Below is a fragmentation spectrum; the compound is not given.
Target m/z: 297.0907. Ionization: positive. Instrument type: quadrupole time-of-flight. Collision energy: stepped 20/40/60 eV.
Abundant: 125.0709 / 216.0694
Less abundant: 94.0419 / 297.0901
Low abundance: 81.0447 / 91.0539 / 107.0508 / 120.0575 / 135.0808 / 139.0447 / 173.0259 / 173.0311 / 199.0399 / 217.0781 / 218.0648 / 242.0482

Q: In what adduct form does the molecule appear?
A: [M+H]+
Q: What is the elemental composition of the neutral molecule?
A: C13H16N2O4S
Q: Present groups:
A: urea, benzene ring, alkyne
Q: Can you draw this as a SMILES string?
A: C#CCNC(=O)NCCOc1ccc(S(C)(=O)=O)cc1
